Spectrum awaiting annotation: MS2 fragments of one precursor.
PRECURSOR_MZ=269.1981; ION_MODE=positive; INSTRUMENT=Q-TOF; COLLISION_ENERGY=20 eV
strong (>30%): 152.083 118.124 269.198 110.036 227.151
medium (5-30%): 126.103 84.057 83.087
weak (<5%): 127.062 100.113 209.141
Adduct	[M+H]+
Neutral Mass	268.1899
Precursor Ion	C13H25N4O2+
Fragments	227.151 C10H19N4O2+; 152.083 C7H10N3O+; 126.103 C6H12N3+; 118.124 C6H16NO+; 110.036 C4H4N3O+
Neutral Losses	C3H6 (propene) to 227.151
Formula	C13H24N4O2
Rdbe	4
Groups	alcohol; urea; pyrazole
Smiles	C(C(C)C)C(CO)NC(=O)Nc1ccnn1C(C)C
